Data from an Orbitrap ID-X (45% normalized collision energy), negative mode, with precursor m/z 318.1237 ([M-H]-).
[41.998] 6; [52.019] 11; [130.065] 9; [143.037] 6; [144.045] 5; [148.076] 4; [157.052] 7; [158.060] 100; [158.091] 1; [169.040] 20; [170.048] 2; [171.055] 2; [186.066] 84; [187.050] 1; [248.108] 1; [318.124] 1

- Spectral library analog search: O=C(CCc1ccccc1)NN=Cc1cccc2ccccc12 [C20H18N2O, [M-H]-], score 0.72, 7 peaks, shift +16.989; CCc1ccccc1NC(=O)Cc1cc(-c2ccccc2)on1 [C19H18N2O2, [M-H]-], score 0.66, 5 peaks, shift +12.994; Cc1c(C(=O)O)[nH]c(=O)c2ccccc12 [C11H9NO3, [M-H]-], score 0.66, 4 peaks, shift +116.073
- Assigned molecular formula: C19H17N3O2
- Elucidated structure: O=C(CCc1ccccc1)NN=Cc1ccc2cccc(O)c2n1
